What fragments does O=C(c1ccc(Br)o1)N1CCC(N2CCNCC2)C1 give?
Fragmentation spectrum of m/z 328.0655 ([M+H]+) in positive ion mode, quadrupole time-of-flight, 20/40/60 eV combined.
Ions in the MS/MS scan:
[83.061, 5] [C4H7N2+],
[84.068, 3] [C4H8N2+],
[87.092, 7] [C4H11N2+],
[116.934, 16] [C3H2Br+],
[144.928, 4] [C4H2BrO+],
[162.056, 4] [C9H8NO2+],
[172.924, 100] [C5H2BrO2+],
[215.966, 5] [C7H7BrNO2+],
[217.964, 7],
[241.982, 41] [C9H9BrNO2+],
[300.034, 9] [C11H15BrN3O2+],
[328.066, 77] [C13H19BrN3O2+]
